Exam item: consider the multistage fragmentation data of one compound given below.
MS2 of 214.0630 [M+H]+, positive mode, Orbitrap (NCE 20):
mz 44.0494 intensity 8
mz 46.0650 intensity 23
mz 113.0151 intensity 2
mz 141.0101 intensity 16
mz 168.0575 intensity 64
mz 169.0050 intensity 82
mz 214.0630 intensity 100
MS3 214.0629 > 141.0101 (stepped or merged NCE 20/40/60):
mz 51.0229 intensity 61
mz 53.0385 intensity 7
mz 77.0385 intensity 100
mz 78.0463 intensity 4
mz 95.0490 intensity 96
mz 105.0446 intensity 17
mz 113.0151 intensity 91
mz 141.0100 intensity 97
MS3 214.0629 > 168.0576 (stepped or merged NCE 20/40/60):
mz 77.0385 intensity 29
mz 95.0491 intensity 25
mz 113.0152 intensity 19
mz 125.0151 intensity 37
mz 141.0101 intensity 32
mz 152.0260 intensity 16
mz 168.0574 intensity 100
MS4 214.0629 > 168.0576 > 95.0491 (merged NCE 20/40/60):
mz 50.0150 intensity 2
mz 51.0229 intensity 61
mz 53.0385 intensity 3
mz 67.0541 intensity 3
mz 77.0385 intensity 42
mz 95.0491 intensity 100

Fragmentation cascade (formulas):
C10H13ClNO2+ -(C3H7NO)-> C7H6ClO+
C10H13ClNO2+ -(CH2O2)-> C9H11ClN+
Q: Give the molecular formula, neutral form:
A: C10H12ClNO2
Q: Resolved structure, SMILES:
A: CN(C)C(C(=O)O)c1ccccc1Cl
